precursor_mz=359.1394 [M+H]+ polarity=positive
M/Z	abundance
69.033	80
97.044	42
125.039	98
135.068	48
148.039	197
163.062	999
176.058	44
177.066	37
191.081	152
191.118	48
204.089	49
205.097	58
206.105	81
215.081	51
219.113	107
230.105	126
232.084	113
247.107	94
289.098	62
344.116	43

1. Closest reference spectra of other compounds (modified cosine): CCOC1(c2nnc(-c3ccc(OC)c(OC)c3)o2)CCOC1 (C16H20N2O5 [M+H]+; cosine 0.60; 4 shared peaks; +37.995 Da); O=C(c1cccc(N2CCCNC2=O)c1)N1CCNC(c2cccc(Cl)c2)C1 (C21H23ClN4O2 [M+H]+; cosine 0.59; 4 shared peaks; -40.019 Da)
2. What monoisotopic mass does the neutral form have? 358.1329
3. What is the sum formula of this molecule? C19H19FN2O4
4. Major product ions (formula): 247.107 C13H15N2O3+, 232.084 C12H12N2O3+, 230.105 C13H14N2O2+, 219.113 C12H15N2O2+, 191.081 C10H11N2O2+, 163.062 C9H9NO2+, 148.039 C8H6NO2+, 125.039 C7H6FO+
5. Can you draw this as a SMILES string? c1ccc(F)c(OCC(=O)Nc2ccc(OC)c(N3CCCC3=O)c2)c1
6. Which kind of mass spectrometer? Orbitrap ID-X
7. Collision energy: NCE 45%
